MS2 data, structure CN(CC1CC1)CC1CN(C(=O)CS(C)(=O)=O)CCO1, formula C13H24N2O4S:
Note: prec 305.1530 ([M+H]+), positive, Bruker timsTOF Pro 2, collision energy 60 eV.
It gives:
MAJOR (30-100%): [70.0660 [C4H8N+] 82.0652 [C5H8N+] 85.0533 [C4H7NO+] 98.0612 [C5H8NO+] 98.0970 [C6H12N+] 100.0763 [C5H10NO+]]
MODERATE (5-30%): [68.0504 [C4H6N+] 79.0544 [C6H7+] 84.0440 [C4H6NO+] 86.0615 [C4H8NO+] 141.0800 [C7H11NO2+] 164.0388 [C5H10NO3S+]]
